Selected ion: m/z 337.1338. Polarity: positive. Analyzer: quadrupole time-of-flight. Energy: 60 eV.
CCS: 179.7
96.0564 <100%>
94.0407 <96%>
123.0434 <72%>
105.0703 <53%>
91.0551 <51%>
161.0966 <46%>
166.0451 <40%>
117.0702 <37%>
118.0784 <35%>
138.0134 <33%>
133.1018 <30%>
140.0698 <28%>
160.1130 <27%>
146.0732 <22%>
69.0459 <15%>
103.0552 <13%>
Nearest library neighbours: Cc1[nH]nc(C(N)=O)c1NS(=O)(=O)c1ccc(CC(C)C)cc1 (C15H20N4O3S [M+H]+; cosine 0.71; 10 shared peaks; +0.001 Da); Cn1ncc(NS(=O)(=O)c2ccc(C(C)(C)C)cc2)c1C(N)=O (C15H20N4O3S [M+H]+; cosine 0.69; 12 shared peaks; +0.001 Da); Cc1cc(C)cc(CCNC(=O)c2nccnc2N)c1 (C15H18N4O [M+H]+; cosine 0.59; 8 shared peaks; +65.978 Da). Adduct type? [M+H]+. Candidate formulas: C15H20N4O3S (+2.7 ppm), C14H22ClFN2O4 (+3.9 ppm), C14H23Cl2FN4 (-5.5 ppm), C10H24ClF2N4O2P (-8.4 ppm), C13H25ClF3O2P (+9.7 ppm); 65 CHNOPSFCl formulas within 10 ppm. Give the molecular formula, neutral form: C15H20N4O3S. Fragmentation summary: 133.1018 C10H13+, 118.0784 C9H10+, 117.0702 C9H9+, 96.0564 C4H6N3+, 94.0407 C4H4N3+. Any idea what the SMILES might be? Cn1cc(NS(=O)(=O)c2ccc(C(C)(C)C)cc2)c(C(N)=O)n1.
